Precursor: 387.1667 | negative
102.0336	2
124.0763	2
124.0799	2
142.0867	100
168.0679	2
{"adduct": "[M+HCOO]-", "candidate_formulas": "C18H30O2S2 (-0.7 ppm), C18H22N4O3 (-2.0 ppm), C11H27FN6OS2 (+3.9 ppm), C14H30O7S (-8.0 ppm), C12H24F2N4O5 (-8.7 ppm); 50 CHNOPSFCl formulas within 10 ppm", "formula": "C18H22N4O3", "fragments": "142.0867 C7H12NO2-", "groups": "carboxylic acid, urea, benzene ring, pyrazole", "smiles": "O=C(Nc1cn(-c2ccccc2)nc1C)NC1CCC(C(=O)O)CC1", "instrument": "Bruker timsTOF Pro 2", "collision_energy": "60 eV", "ccs": "198.3"}
